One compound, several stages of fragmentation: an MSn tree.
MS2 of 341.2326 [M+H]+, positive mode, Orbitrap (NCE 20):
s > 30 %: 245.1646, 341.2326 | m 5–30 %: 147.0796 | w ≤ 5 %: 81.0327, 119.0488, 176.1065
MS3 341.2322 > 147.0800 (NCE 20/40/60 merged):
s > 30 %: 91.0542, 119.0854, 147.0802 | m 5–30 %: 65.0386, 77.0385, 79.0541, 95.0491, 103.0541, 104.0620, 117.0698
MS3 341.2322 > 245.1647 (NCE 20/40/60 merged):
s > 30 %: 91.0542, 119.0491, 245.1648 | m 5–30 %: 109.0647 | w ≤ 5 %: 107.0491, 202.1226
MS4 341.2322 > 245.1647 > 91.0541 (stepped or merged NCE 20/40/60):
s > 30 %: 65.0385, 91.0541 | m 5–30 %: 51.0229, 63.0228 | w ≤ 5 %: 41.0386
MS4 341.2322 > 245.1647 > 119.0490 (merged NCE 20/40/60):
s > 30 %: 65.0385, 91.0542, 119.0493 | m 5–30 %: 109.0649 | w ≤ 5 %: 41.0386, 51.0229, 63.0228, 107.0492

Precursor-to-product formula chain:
C20H29N4O+ -(C10H18N4)-> C10H11O+
C20H29N4O+ -(C5H8N2)-> C15H21N2O+ -(C8H14N2O)-> C7H7+
C20H29N4O+ -(C5H8N2)-> C15H21N2O+ -(C7H14N2)-> C8H7O+
Elemental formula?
C20H28N4O
Output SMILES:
Cc1ccccc1C(=O)N1CCCN(CCn2nc(C)cc2C)CC1
